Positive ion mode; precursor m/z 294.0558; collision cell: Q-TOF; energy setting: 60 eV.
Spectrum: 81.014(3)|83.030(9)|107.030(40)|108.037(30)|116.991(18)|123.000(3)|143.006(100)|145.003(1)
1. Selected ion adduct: [M+H]+
2. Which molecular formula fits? C12H9ClFN5O
3. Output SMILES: Cn1ncc2c(=O)n(Cc3c(F)cccc3Cl)nnc21
